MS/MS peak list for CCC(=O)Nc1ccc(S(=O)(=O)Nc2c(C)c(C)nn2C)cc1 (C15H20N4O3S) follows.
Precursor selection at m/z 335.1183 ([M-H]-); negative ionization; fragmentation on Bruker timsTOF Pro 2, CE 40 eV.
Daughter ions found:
strong (>30%): 147.068 148.077 212.039 335.119
medium (5-30%): 107.038 118.030 120.057 122.072 124.087 163.064 164.071 214.122 227.095 256.134 271.157 278.085
weak (<5%): 92.051 134.024 255.126 279.093
